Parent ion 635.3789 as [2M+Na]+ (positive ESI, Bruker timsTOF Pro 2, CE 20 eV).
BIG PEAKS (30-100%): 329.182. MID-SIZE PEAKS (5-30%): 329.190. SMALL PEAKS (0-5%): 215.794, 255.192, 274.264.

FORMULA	C17H26N2O3
RDBE	6
